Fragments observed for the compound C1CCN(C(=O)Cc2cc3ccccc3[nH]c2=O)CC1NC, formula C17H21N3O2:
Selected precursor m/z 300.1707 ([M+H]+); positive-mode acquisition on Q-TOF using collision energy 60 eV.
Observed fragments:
tall (above 30% of base peak): 158.060, 130.065
medium (5-30%): 128.050, 115.055, 103.055, 84.081
short (below 5%): 156.045, 77.039
